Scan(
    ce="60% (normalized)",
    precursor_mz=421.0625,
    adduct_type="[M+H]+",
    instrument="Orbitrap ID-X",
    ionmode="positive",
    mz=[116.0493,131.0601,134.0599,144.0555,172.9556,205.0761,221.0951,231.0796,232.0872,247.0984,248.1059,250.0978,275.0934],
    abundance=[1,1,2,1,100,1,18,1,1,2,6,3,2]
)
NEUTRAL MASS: 420.0545
CANDIDATE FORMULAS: C14H20ClF2O8P (0.0 ppm), C20H12F4N2O2S (-0.8 ppm), C22H14Cl2N4O (+1.8 ppm), C16H24Cl2F2O2S2 (-2.5 ppm), C16H21Cl2F3O3S (+2.8 ppm); 154 CHNOPSFCl formulas within 5 ppm
FORMULA: C22H14Cl2N4O
PRECURSOR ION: C22H15Cl2N4O+
RDBE: 17
SMILES: O=C(Nc1ccc2[nH]nc(-c3ccc4[nH]ccc4c3)c2c1)c1c(Cl)cccc1Cl
NAME: MD2-TLR4-IN-1
